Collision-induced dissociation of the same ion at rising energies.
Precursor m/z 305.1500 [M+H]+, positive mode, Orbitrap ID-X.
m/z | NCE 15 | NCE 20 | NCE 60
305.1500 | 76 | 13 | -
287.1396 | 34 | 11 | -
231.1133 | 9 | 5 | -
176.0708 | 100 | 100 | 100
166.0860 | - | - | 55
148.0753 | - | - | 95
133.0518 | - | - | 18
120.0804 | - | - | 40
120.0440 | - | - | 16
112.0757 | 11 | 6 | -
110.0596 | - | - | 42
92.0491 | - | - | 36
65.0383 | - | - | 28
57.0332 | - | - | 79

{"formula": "C16H20N2O4", "smiles": "CCC(=O)Nc1cccc(C(=O)N2CCCC(C(=O)O)C2)c1"}
